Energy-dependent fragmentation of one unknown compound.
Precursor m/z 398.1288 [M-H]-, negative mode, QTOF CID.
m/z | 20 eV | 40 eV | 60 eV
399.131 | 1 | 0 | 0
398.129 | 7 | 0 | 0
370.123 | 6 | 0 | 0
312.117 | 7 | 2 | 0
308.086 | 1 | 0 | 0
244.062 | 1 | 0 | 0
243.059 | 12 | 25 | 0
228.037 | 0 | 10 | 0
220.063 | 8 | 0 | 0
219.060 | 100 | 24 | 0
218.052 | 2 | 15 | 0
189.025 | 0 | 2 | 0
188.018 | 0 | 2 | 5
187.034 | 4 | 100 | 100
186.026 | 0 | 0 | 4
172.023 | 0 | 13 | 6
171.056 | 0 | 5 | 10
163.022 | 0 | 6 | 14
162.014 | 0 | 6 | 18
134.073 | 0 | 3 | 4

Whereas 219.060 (C11H11N2OS-) is the most intense fragment under gentle conditions, 187.034 (C10H7N2S-) prevails under harsh ones.
1. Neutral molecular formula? C19H21N5O3S
2. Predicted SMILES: COc1ccc(C)cc1-c1csc(NC(=O)c2cn(CC3(C)COC3)nn2)n1
